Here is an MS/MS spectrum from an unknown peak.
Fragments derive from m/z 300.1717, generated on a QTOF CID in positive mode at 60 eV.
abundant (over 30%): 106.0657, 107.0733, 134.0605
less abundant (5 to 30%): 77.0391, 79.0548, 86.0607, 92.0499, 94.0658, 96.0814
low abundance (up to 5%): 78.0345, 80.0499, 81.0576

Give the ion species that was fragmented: [M+H]+
Which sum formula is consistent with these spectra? C17H21N3O2
In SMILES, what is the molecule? Cc1ccc(CC(=O)N2CCOCC2c2cccn2C)cn1
